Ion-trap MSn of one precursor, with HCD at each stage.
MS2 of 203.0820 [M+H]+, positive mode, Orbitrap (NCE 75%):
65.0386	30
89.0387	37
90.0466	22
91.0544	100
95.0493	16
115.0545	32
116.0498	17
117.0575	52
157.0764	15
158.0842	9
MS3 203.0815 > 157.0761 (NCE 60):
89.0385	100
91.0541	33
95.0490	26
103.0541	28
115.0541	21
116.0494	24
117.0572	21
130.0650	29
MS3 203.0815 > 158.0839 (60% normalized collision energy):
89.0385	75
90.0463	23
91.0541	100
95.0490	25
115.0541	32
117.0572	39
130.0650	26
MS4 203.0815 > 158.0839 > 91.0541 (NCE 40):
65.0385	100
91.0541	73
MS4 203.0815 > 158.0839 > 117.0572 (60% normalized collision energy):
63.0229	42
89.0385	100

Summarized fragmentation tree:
C11H11N2O2+ -(CH2O2)-> C10H9N2+
C11H11N2O2+ -(CHO2)-> C10H10N2+ -(C2H3N)-> C8H7N+
formula	C11H10N2O2
smiles	Cc1nnc2ccc(C(=O)O)cc2c1C
